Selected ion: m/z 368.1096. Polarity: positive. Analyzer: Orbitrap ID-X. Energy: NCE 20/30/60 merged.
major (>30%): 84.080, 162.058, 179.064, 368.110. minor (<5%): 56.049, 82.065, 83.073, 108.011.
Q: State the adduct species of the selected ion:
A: [M+H]+
Q: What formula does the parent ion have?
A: C16H22N3O3S2+
Q: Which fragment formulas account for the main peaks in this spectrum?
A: 179.064 C9H11N2S+, 162.058 C6H12NO2S+, 84.080 C5H10N+, 83.073 C5H9N+
Q: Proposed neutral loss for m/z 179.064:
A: C7H11NO3S
Q: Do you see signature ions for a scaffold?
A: 84.080 = tetrahydropyridinium (piperidine type)
Q: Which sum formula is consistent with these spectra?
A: C16H21N3O3S2
Q: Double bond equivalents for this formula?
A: 8
Q: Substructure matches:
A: amide; sulfonamide; benzene ring; piperidine; thiazole
Q: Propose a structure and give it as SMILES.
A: Cc1cc(C)c2sc(NC(=O)C3CCCCN3S(C)(=O)=O)nc2c1
